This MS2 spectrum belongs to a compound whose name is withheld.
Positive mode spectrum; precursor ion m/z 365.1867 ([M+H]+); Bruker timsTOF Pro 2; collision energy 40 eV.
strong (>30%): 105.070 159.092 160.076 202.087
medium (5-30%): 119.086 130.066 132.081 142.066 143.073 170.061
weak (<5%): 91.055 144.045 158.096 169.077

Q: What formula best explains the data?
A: C22H24N2O3
Q: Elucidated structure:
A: C(c1c[nH]c2ccccc12)C(NC(=O)CCc1ccc(C)cc1)C(=O)OC
Q: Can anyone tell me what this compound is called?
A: methyl 3-(1H-indol-3-yl)-2-[3-(4-methylphenyl)propanamido]propanoate
